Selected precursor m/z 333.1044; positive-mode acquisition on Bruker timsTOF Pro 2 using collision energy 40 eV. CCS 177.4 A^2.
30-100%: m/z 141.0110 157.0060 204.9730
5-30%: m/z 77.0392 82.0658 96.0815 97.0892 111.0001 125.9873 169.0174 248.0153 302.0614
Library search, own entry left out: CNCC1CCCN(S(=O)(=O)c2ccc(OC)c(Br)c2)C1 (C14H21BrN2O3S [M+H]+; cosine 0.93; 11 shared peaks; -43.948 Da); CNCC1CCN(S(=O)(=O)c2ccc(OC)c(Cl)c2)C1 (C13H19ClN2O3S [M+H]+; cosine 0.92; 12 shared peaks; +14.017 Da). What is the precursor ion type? [M+H]+. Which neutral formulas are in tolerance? C12H26ClO4PS (-2.0 ppm), C14H21ClN2O3S (+3.0 ppm), C10H19F2N2O6P (+6.8 ppm), C15H22ClO4P (+8.1 ppm), C14H18ClFN2O4 (+9.7 ppm); 81 CHNOPSFCl formulas within 10 ppm. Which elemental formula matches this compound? C14H21ClN2O3S. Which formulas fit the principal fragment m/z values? 302.0614 C13H17ClNO3S+; 204.9730 C7H6ClO3S+; 111.0001 C6H4Cl+; 96.0815 C6H10N+; 82.0658 C5H8N+. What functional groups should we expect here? methoxy, secondary amine, sulfonamide, benzene ring, piperidine, aryl chloride. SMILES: COc1ccc(S(=O)(=O)N2CCCC(CNC)C2)cc1Cl.
